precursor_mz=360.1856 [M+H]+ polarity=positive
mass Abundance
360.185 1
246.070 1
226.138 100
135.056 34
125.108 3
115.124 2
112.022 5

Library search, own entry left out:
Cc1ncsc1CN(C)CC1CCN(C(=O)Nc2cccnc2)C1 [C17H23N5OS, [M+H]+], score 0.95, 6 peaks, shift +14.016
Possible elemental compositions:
C18H25N5OS (+1.0 ppm), C15H26FN5O2S (-2.2 ppm), C16H32Cl2FNO2 (-3.0 ppm), C9H24F2N9O2P (+6.8 ppm); 48 CHNOPSFCl formulas within 10 ppm
Proposed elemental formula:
C18H25N5OS
Give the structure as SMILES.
Cc1ccc(NC(=O)N2CCC(CN(C)Cc3scnc3C)C2)cn1
Instrument:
Bruker timsTOF Pro 2
Collision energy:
20 eV
CCS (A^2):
182.7
